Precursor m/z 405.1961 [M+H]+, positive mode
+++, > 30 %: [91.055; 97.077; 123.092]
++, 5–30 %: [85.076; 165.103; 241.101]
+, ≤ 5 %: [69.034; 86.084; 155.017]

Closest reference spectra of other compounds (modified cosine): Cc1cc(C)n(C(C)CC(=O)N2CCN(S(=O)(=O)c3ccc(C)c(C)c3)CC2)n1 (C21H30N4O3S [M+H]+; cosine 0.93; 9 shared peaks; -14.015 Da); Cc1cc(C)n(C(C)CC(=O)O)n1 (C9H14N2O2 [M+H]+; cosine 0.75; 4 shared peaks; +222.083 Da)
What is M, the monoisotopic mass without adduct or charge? 404.1882
Candidate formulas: C20H28N4O3S (+1.5 ppm), C16H28N4O8 (-4.7 ppm), C12H24F4N8O3 (-4.8 ppm), C15H34FN2O5PS (-5.4 ppm), C17H24N8O4 (-8.0 ppm); 113 CHNOPSFCl formulas within 10 ppm
What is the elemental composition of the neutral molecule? C20H28N4O3S
Identify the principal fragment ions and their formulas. 165.103 C9H13N2O+, 123.092 C7H11N2+, 97.077 C5H9N2+, 91.055 C7H7+, 85.076 C4H9N2+
Output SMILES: Cc1ccc(S(=O)(=O)N2CCN(C(=O)CC(C)n3nc(C)cc3C)CC2)cc1
Which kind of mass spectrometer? Bruker timsTOF Pro 2
Energy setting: 60 eV
CCS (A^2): 192.0
